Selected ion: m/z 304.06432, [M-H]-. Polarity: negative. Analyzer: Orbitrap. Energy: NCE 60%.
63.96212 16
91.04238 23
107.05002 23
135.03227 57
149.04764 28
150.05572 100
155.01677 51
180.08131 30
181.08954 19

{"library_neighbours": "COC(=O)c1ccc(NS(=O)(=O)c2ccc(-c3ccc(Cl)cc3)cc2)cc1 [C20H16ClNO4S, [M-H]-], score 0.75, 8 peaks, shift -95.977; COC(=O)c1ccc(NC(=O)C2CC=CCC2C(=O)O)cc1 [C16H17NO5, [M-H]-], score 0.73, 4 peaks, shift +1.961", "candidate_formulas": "C8H10ClF2N9 (+0.1 ppm), C10H16ClN5O2S (+0.9 ppm), C15H15NO4S (-1.9 ppm), C16H16FNS2 (+2.5 ppm), C19H7N5 (+4.8 ppm); 26 CHNOPSFCl formulas within 5 ppm", "formula": "C15H15NO4S", "fragments": "155.01677 C7H7O2S-, 150.05572 C8H8NO2-, 149.04764 C8H7NO2-, 135.03227 C7H5NO2-, 91.04238 C6H5N-", "class": "Toluenes", "smiles": "COC(=O)c1cccc(NS(=O)(=O)c2ccc(C)cc2)c1", "name": "MSAB"}
